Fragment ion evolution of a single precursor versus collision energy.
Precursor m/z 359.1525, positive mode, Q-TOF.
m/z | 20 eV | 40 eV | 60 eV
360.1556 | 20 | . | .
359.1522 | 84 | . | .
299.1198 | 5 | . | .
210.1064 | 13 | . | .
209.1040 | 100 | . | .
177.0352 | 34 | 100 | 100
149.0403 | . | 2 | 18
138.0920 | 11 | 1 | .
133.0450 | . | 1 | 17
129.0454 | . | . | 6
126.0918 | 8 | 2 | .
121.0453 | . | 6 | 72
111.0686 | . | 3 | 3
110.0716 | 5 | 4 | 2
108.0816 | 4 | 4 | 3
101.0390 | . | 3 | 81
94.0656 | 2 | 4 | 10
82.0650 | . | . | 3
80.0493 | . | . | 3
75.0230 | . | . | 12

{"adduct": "[M+H]+", "formula": "C18H19FN4O3", "smiles": "COC1CN(C(=O)c2oc3ccc(F)cc3c2C)CC1c1cn(C)nn1", "name": "4-[(3S,4S)-1-(5-fluoro-3-methyl-1-benzofuran-2-carbonyl)-4-methoxypyrrolidin-3-yl]-1-methyl-1H-1,2,3-triazole"}
